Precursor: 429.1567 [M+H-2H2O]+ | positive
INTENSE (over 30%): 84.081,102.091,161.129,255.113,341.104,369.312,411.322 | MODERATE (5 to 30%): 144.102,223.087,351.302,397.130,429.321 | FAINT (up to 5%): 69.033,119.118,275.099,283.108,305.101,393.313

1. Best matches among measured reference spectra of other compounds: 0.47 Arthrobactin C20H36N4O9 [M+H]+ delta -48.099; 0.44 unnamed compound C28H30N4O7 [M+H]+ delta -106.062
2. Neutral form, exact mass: 464.1696
3. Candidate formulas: C22H24ClF3N6 (+0.5 ppm), C24H24N4O6 (+2.1 ppm), C21H34Cl2F4S (+2.4 ppm), C16H25F5N4O6 (+2.4 ppm), C15H34FN4O5PS2 (+2.9 ppm); 138 CHNOPSFCl formulas within 5 ppm
4. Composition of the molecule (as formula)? C24H24N4O6
5. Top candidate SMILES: COC(=O)C(CC1(O)c2ccccc2N2C(=O)C(C)(C)N(O)C21)n1cnc2ccccc2c1=O
6. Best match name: Tryptoquivaline R
7. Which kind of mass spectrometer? Orbitrap ID-X
8. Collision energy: NCE 30
